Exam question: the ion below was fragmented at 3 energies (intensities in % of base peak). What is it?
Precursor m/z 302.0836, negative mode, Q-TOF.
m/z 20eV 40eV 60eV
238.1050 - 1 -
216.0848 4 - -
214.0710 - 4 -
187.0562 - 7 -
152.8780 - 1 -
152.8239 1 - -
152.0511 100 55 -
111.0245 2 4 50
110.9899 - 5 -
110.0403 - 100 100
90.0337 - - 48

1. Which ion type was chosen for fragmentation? [M-H]-
2. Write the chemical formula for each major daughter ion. 90.0337 C6H4N-
3. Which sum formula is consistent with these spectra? C16H14FNO4
4. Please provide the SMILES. O=C(O)CC(=O)NCc1ccccc1Oc1cccc(F)c1
5. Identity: 2-({[2-(3-fluorophenoxy)phenyl]methyl}carbamoyl)acetic acid
